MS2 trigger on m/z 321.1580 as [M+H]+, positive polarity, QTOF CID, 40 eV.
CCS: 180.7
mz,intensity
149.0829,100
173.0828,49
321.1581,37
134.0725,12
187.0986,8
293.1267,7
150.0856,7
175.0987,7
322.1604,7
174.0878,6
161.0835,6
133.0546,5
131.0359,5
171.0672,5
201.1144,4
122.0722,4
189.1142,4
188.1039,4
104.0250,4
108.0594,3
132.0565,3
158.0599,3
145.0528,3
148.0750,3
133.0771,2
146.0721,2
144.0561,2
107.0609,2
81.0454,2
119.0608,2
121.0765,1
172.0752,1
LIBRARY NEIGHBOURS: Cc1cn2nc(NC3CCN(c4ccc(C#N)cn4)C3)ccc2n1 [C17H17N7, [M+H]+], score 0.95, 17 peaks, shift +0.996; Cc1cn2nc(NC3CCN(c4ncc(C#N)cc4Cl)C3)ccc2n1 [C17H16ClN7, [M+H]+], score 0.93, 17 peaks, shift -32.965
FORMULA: C16H16N8
FRAGMENTS: 293.1267 C14H13N8+, 187.0986 C10H11N4+, 175.0987 C9H11N4+, 173.0828 C9H9N4+, 161.0835 C8H9N4+, 149.0829 C7H9N4+, 134.0725 C7H8N3+, 131.0359 C6H3N4+
NEUTRAL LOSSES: C2H4 (ethylene) to 293.1267
SMILES: C1C(Nc2ccc3nc(C)cn3n2)CCN1c1cnc(C#N)cn1
